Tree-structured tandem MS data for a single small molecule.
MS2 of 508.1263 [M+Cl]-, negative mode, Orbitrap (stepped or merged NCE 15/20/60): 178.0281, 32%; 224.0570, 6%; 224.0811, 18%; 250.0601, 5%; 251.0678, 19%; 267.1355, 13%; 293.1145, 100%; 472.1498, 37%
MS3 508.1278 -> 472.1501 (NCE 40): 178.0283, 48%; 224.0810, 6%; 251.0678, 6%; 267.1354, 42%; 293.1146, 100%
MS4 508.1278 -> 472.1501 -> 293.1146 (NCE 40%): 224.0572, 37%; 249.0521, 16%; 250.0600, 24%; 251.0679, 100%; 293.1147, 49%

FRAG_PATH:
C22H19ClF4N7O- -(ClH)-> C22H18F4N7O-
- Proposed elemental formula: C22H19F4N7O
- Identity: AD80
- Deduced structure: CC(C)n1nc(-c2ccc(NC(=O)Nc3cc(C(F)(F)F)ccc3F)cc2)c2c(N)ncnc21
